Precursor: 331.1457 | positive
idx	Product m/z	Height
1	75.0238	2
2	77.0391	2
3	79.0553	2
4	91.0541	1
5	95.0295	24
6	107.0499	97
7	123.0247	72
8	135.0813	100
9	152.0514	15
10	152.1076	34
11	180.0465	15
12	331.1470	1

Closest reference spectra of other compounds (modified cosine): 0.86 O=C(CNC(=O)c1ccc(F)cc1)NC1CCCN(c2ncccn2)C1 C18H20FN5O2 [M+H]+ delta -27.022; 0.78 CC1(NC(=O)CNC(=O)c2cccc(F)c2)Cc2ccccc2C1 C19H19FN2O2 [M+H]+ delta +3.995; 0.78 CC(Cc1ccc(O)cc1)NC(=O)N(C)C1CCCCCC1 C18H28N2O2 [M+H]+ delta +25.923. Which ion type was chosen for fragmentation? [M+H]+. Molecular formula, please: C18H19FN2O3. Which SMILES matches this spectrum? C(=O)(CNC(=O)c1cccc(F)c1)NC(C)Cc1ccc(O)cc1. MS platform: Bruker timsTOF Pro 2. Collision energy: stepped 20/40/60 eV. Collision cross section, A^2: 169.6.
